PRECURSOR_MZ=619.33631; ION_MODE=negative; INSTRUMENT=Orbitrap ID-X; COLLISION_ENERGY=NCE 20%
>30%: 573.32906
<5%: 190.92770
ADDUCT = [M+HCOO]-
FORMULA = C33H45F3N2O3
FRAGMENTS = 573.32906 C33H44F3N2O3-
GROUPS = amide, ketone, nitrile, trifluoromethyl
SMILES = CC1(C)CCC2(C(=O)NCC(F)(F)F)CCC3(C)C(C(=O)CC4C5(C)C=C(C#N)C(=O)C(C)(C)C5CCC43C)C2C1
NAME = CDDO-dhTFEA
